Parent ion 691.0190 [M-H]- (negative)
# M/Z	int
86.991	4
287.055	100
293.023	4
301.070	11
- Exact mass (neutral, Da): 692.0263
- Which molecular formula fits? C28H24N2O11S4
- Report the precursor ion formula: C28H23N2O11S4-
- Inferred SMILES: c1c(C=O)ccc(O)c1Oc1cc(C(=O)OC2C=COC=C3C2N2C(=O)C4(OC)SSSSC2(C(=O)N4C)C3O)ccc1OC
- Instrument: Orbitrap ID-X
- Which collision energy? 20% (normalized)
